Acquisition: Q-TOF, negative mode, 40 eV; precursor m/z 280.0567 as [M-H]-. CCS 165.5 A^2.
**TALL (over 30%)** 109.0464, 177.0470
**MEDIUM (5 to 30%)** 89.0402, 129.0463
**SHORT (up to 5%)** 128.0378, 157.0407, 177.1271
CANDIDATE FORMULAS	C6H11F4N3O5 (+1.8 ppm), C12H12FN3O2S (+2.0 ppm), C5H12F4N5O2P (-8.9 ppm); 38 CHNOPSFCl formulas within 10 ppm
FORMULA	C12H12FN3O2S
PRECURSOR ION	C12H11FN3O2S-
FRAGMENTS	109.0464 C7H6F-
GROUPS	amide, methoxy, benzene ring, aryl fluoride
SMILES	c1(F)ccc(C)cc1C(=O)Nc1nc(COC)ns1
